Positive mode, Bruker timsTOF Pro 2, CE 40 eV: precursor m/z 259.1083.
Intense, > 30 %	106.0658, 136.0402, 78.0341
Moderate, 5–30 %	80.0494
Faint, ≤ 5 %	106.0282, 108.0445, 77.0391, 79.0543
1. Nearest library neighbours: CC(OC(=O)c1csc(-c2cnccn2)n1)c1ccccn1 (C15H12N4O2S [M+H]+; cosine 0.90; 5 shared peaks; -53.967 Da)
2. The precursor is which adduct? [M+H]+
3. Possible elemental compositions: C7H14N8OS (-0.4 ppm), C14H14N2O3 (+2.3 ppm), C12H19O4P (-4.2 ppm), C10H18F3O2P (+5.3 ppm), C9H14F4N2O2 (+7.3 ppm); 25 CHNOPSFCl formulas within 10 ppm
4. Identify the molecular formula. C14H14N2O3
5. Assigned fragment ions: 136.0402 C7H6NO2+, 106.0658 C7H8N+, 106.0282 C6H4NO+, 80.0494 C5H6N+, 78.0341 C5H4N+
6. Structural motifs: ester; methoxy; pyridine
7. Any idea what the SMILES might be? COc1ncccc1C(=O)OC(C)c1ccccn1
